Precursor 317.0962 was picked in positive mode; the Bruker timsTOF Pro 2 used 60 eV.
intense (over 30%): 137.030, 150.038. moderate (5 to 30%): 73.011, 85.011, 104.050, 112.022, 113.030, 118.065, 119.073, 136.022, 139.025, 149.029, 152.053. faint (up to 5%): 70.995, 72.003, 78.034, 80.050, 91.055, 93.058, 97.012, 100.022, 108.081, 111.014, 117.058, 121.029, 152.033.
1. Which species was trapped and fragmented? [M+H]+
2. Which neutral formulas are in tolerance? C12H19ClF2O5 (0.0 ppm), C16H16N2O3S (+2.4 ppm), C17H9FN6 (+5.2 ppm), C11H16F4N2O2S (+6.5 ppm); 66 CHNOPSFCl formulas within 10 ppm
3. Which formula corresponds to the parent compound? C16H16N2O3S
4. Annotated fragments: 152.053 C8H10NS+; 150.038 C8H8NS+; 137.030 C7H7NS+; 136.022 C7H6NS+; 113.030 C5H7NS+; 112.022 C5H6NS+; 104.050 C7H6N+; 80.050 C5H6N+
5. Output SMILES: Cc1cnc(C(NC(=O)c2ccc(C(=O)O)cc2)C2CC2)s1
6. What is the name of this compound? 4-{[cyclopropyl(5-methyl-1,3-thiazol-2-yl)methyl]carbamoyl}benzoic acid
